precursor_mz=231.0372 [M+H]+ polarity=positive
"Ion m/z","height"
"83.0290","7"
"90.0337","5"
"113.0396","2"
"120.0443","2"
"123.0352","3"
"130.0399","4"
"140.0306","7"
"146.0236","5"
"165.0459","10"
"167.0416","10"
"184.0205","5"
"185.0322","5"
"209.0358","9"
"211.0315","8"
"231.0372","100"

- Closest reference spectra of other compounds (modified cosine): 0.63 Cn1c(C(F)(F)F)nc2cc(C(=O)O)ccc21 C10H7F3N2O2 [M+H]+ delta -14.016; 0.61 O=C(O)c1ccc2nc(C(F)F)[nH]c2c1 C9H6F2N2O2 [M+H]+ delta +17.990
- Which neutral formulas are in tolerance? C7H10N4OS2 (+1.4 ppm), C9H5F3N2O2 (-1.7 ppm), C12H4F2N2O (+3.3 ppm), C5H12FN2O3PS (+3.9 ppm), C11H9ClF2O (-4.7 ppm); 11 CHNOPSFCl formulas within 5 ppm
- Which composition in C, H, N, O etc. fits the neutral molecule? C9H5F3N2O2
- Fragment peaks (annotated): 211.0315 C9H5F2N2O2+; 185.0322 C8H4F3N2+; 167.0416 C8H5F2N2+; 165.0459 C8H6FN2O+; 146.0236 C8H4NO2+
- What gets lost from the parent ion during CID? FH (hydrogen fluoride) to 211.0315, CH2O2 (formic acid (or H2O + CO)) to 185.0322
- In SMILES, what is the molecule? O=C(O)c1ccc2nc(C(F)(F)F)[nH]c2c1
- Which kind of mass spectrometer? Orbitrap ID-X
- Energy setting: NCE 20/45/60 merged
